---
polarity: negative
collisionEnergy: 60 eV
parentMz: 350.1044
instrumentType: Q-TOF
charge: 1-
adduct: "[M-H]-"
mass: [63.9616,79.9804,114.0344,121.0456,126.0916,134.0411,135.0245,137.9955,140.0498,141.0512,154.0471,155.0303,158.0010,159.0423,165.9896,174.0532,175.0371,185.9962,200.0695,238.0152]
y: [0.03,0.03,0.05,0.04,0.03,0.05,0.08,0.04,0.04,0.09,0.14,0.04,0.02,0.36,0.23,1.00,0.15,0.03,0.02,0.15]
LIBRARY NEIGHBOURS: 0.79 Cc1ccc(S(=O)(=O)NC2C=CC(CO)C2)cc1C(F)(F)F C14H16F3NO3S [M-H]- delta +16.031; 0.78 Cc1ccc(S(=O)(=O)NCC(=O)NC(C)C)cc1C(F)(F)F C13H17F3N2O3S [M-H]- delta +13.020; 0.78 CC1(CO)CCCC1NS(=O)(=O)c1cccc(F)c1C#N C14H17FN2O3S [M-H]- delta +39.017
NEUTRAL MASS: 351.1116
FORMULA: C15H20F3NO3S
PRECURSOR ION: C15H19F3NO3S-
SMILES: Cc1ccc(S(=O)(=O)NC2CCC(CO)CC2)cc1C(F)(F)F
